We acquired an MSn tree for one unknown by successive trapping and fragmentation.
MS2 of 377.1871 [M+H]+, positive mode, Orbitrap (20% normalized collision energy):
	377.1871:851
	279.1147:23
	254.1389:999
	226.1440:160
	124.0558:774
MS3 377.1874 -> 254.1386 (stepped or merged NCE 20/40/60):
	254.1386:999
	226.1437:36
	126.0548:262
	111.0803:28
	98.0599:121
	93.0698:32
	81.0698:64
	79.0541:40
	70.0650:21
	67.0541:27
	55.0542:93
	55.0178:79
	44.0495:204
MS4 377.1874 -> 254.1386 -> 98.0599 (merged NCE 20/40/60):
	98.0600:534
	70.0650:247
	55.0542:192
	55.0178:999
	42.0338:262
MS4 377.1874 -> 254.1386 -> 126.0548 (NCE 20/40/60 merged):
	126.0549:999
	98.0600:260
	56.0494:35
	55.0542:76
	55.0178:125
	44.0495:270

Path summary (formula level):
C20H26FN2O4+ -(C7H6FN)-> C13H20NO4+ -(C8H12O3)-> C5H8NO+
C20H26FN2O4+ -(C7H6FN)-> C13H20NO4+ -(C7H12O2)-> C6H8NO2+
Determine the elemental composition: C20H25FN2O4. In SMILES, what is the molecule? O=C(C1CC(=O)N(c2ccc(F)cc2)C1)N1CCOCC2(CCOCC2)C1. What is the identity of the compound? 4-{3,8-dioxa-11-azaspiro[5.6]dodecane-11-carbonyl}-1-(4-fluorophenyl)pyrrolidin-2-one.
